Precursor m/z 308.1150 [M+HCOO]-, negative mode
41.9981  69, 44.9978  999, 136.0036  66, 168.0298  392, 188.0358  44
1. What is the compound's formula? C11H18FNO5
2. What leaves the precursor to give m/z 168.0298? C5H13FO3
3. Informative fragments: 41.9981 = cyanate
4. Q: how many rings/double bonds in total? 3
5. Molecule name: Boc-D-FMK
6. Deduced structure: COC(=O)CC(NC(=O)OC(C)(C)C)C(=O)CF
7. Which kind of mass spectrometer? Orbitrap ID-X
8. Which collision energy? 20% (normalized)
